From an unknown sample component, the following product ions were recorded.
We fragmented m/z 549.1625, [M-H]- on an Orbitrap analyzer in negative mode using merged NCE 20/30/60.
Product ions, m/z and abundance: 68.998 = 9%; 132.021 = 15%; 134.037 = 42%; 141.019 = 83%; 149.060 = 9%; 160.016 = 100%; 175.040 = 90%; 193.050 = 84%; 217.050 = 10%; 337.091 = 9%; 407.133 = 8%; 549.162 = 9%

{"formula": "C26H30O13", "smiles": "C=CC1C(OC2OC(CO)C(O)C(OC(=O)C=Cc3ccc(O)c(OC)c3)C2O)OC=C2C(=O)OCCC21O"}
